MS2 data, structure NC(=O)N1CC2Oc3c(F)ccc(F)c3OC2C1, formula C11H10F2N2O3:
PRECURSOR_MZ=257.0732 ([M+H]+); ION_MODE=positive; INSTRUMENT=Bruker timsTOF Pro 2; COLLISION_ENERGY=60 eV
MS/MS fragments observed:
M/Z,abundance,Annotation
68.050,100.0,C4H6N+
70.065,25.2,C4H8N+
78.034,9.6,C5H4N+
91.055,10.8,
96.045,20.1,C5H6NO+
101.021,50.1,C5H3F2+
127.037,40.9,C7H5F2+
157.011,30.8,C7H3F2O2+
CCS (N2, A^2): 158.6
